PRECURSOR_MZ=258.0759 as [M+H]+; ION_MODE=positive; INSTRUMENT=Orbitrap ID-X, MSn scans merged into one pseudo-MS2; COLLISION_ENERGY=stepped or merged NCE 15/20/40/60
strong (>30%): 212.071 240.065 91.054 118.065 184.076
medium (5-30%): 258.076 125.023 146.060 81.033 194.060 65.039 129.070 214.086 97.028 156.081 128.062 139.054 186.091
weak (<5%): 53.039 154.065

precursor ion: C14H12NO4+
neutral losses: H2O (water) to 240.065, CH2O2 (formic acid (or H2O + CO)) to 212.071
formula: C14H11NO4
rdbe: 10
groups: carboxylic acid, lactam, benzene ring, furan
smiles: c1cccc2c1CC(=O)N2Cc1ccoc1C(=O)O
